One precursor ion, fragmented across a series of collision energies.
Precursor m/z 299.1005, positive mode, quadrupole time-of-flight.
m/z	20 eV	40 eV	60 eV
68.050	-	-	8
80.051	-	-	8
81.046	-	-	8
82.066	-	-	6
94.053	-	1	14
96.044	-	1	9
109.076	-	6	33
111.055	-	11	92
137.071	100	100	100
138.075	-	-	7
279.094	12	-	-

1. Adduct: [M+H]+
2. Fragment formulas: 279.094 C14H13F2N2O2+; 137.071 C7H9N2O+; 111.055 C5H7N2O+; 109.076 C6H9N2+; 94.053 C5H6N2+
3. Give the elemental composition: C14H13F3N2O2
4. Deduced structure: Cc1cnn(CCOc2ccccc2C(F)(F)F)c(=O)c1
5. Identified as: 5-methyl-2-{2-[2-(trifluoromethyl)phenoxy]ethyl}-2,3-dihydropyridazin-3-one
